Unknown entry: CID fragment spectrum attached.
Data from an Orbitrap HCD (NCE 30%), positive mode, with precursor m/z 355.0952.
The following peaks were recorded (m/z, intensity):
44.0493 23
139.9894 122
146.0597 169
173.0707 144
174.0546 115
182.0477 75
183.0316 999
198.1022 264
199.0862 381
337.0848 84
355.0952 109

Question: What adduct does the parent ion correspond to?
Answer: [M+H]+
Question: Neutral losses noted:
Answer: H2O (water) to 337.0848
Question: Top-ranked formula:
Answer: C18H15ClN4O2
Question: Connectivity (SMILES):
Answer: c1cc2ccccc2nc1C(=O)NCCNC(=O)c1cccnc1Cl
